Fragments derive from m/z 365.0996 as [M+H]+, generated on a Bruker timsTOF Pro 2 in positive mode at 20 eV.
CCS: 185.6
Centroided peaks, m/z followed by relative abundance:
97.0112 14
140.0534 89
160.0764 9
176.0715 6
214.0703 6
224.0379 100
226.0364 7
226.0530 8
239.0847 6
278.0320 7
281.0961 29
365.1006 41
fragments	281.0961 C13H17N2O3S+; 224.0379 C10H10NO3S+; 140.0534 C7H10NS+
formula	C17H20N2O3S2
rdbe	9
smiles	CCN(Cc1cccs1)S(=O)(=O)c1ccc2c(c1)CCN2C(C)=O
